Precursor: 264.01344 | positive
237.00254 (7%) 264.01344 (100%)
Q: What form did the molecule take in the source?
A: [M+H]+
Q: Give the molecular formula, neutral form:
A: C11H10BrN3
Q: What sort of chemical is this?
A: Diazanaphthalenes / Benzodiazines
Q: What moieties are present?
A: benzene ring; pyrimidine; aryl bromide
Q: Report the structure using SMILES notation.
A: C=CCNc1ncnc2ccc(Br)cc12
Q: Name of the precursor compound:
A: SMER28
Q: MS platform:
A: Orbitrap ID-X
Q: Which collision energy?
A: NCE 20
